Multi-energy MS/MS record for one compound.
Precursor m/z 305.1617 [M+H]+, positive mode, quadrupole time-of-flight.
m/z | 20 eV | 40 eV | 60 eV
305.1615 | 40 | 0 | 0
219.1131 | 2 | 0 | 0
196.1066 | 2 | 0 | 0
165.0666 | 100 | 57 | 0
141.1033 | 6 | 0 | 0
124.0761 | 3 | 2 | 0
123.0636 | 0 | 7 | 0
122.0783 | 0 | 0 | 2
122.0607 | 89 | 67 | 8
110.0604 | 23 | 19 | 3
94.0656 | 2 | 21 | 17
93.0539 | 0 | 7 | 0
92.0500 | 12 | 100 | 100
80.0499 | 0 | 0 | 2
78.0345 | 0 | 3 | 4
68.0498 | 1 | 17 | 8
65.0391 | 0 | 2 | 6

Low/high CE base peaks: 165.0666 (C8H9N2O2+) / 92.0500 (C6H6N+).
fragments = 165.0666 C8H9N2O2+, 122.0607 C7H8NO+, 110.0604 C6H8NO+, 94.0656 C6H8N+, 92.0500 C6H6N+, 68.0498 C4H6N+
formula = C15H20N4O3
name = 3-[(3,5-dimethyl-1,2-oxazol-4-yl)methyl]-1-[(2-methoxypyridin-3-yl)methyl]-3-methylurea
smiles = COc1ncccc1CNC(=O)N(C)Cc1c(C)noc1C
